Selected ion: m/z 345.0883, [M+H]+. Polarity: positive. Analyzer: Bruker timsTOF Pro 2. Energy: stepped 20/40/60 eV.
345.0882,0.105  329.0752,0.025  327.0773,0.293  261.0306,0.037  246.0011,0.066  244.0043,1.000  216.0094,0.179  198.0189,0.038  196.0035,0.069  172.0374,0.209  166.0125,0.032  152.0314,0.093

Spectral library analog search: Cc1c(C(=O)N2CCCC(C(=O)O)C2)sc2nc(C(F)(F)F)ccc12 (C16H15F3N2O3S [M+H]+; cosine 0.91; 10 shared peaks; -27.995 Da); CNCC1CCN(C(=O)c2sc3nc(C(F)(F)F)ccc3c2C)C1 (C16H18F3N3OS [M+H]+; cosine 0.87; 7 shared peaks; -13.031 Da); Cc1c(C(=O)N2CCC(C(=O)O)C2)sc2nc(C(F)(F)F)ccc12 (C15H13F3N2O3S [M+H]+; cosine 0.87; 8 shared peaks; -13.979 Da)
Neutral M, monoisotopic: 344.0806
Formula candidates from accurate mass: C15H15F3N2O2S (+1.1 ppm), C11H17N6O3PS (-3.0 ppm), C20H15ClF2O (+8.9 ppm); 109 CHNOPSFCl formulas within 10 ppm
Suggest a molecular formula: C15H15F3N2O2S
Major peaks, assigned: 327.0773 C15H14F3N2OS+; 261.0306 C10H8F3N2OS+; 244.0043 C10H5F3NOS+; 216.0094 C9H5F3NS+
Canonical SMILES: c1(C(=O)NCC2(O)CCC2)sc2nc(C(F)(F)F)ccc2c1C
